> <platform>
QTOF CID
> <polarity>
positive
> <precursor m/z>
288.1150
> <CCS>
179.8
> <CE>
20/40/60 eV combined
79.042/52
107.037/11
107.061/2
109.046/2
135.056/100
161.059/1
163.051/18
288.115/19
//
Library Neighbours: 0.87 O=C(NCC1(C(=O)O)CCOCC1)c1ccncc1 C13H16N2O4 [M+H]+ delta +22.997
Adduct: [M+H]+
Neutral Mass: 287.1070
Formula: C15H14FN3O2
Diagnostic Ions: 109.046 = fluorobenzyl
Smiles: O=C(CNC(=O)c1ccncc1)NCc1cccc(F)c1
